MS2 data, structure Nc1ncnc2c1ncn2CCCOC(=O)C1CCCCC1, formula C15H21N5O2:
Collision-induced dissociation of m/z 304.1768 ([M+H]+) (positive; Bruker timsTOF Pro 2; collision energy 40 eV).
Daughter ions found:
high (>30%): [83.0856 [C6H11+] 169.1229 [C10H17O2+] 176.0938 [C8H10N5+]]
mid (5-30%): [111.0808 [C7H11O+] 136.0621 [C5H6N5+] 148.0623 [C6H6N5+] 194.1043 [C8H12N5O+]]
low (<5%): [159.0665 [C8H7N4+]]
